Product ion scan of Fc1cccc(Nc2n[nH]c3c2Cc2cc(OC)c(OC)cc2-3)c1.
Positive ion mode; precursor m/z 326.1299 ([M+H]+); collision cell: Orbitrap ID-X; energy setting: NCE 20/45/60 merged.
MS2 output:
Mass RelativeIntensity
122.040 6.1
146.060 12.7
150.059 3.9
161.071 16.7
171.056 8.6
175.063 7.0
176.071 4.6
189.066 24.3
190.074 9.5
190.088 7.5
199.051 5.4
200.058 4.3
201.066 6.7
205.098 17.6
310.099 16.3
326.130 100.0
